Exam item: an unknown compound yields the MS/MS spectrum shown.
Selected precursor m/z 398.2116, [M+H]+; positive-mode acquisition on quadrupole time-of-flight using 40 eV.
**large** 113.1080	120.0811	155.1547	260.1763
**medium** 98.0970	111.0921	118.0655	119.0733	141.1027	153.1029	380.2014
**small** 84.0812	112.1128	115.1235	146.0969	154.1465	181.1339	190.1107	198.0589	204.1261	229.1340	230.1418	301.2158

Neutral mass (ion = [M+H]+): 398.2116 - 1.0073 = 397.2043 Da.
Taking C19H31N3O4S from the 64 candidates at 10 ppm (+2.0 ppm error, RDBE 6).
Fragments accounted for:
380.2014 C19H30N3O3S+, loss of water (H2O)
260.1763 C15H22N3O+, loss of C4H10O3S
155.1547 C9H19N2+, loss of C10H13NO4S
153.1029 C8H13N2O+, loss of C11H19NO3S
141.1027 C7H13N2O+, loss of C12H19NO3S
120.0811 C8H10N+, loss of C11H22N2O4S
119.0733 C8H9N+, loss of C11H23N2O4S
113.1080 C6H13N2+, loss of C13H19NO4S
111.0921 C6H11N2+, loss of C13H21NO4S
Substructures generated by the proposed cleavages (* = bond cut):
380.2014 *C(C)(C)CN1CCN(C(=O)CN(c2ccccc2C)S(C)(=O)=O)CC1C
260.1763 *CN1CCN(C(=O)CN(*)c2ccccc2C)CC1C
155.1547 *N1CCN(CC(*)(C)C)C(C)C1
153.1029 *CC(=O)N1CCN(C*)C(C)C1
The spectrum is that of N-{2-[4-(2-hydroxy-2-methylpropyl)-3-methylpiperazin-1-yl]-2-oxoethyl}-N-(2-methylphenyl)methanesulfonamide, C19H31N3O4S, SMILES Cc1ccccc1N(CC(=O)N1CCN(CC(C)(C)O)C(C)C1)S(C)(=O)=O.
